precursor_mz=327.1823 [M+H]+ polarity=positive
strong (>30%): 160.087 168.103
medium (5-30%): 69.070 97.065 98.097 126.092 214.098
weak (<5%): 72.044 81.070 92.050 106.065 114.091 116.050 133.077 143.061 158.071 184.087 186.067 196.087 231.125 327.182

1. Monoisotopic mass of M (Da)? 326.1743
2. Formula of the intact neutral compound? C18H22N4O2
3. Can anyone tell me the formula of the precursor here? C18H23N4O2+
4. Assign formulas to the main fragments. 168.103 C9H14NO2+, 160.087 C9H10N3+, 69.070 C5H9+
5. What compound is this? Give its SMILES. O=C(CCNC(=O)C1CCCC1)Nc1cccc(-c2ccn[nH]2)c1
6. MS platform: Bruker timsTOF Pro 2
7. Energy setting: stepped 20/40/60 eV
8. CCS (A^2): 180.6
